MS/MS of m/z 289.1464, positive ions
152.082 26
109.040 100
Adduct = [M+H]+
Formula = C15H17FN4O
Fragments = 152.082 C7H10N3O+, 109.040 C5H5N2O+
Smiles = Cn1nccc1C(=O)N1CCNCC1c1cccc(F)c1
Instrument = Bruker timsTOF Pro 2
Collision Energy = 40 eV
Ccs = 173.1
